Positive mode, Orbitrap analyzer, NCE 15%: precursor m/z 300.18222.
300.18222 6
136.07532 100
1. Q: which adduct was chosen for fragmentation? [M+H]+
2. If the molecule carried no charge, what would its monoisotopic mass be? 299.1746
3. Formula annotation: C16H21N5O
4. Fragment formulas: 136.07532 C8H10NO+
5. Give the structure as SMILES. CC(C)n1cccc1C(=O)N1CCN(c2ncccn2)CC1
6. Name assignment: 2-{4-[1-(propan-2-yl)-1H-pyrrole-2-carbonyl]piperazin-1-yl}pyrimidine
